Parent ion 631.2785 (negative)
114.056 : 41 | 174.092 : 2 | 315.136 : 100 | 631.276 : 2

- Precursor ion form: [2M-H]-
- Write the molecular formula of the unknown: C17H20N2O4
- Can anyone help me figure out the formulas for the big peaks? 315.136 C17H19N2O4-; 114.056 C5H8NO2-
- SMILES: O=C(O)C1CCN(C(=O)Cc2ccc(N3CCCC3=O)cc2)C1
- Instrument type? Bruker timsTOF Pro 2
- CE: stepped 20/40/60 eV
- CCS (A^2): 235.6
